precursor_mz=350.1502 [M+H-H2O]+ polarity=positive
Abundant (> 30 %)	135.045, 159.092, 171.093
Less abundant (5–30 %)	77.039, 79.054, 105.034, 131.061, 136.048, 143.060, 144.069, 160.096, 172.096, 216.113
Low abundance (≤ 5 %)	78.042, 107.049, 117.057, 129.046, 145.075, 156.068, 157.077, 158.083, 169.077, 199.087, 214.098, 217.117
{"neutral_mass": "367.1532", "candidate_formulas": "C14H26ClF4NO3 (-0.7 ppm), C20H21N3O4 (+0.8 ppm), C15H24F3N3O2S (-1.8 ppm), C20H21F4NO (-6.6 ppm); 75 CHNOPSFCl formulas within 10 ppm", "formula": "C20H21N3O4", "fragments": "216.113 C12H14N3O+, 171.093 C11H11N2+, 159.092 C10H11N2+, 135.045 C8H7O2+, 77.039 C6H5+", "groups": "amide; lactam; aniline nitrogen; benzene ring", "smiles": "O=C(CNc1ccccc1N1CCCC1=O)NCc1ccc2c(c1)OCO2", "instrument": "Bruker timsTOF Pro 2", "collision_energy": "60 eV", "ccs": "185.4"}
